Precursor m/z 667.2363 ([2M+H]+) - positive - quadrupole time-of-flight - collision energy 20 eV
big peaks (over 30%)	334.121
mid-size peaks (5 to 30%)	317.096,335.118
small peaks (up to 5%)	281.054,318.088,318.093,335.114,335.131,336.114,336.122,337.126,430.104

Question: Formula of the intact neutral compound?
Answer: C16H19N3O3S
Question: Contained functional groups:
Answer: amide; lactam; thioether; benzene ring
Question: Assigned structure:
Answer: CC(C)(CNC(=O)C12CCC(=O)N1c1ccccc1S2)C(N)=O
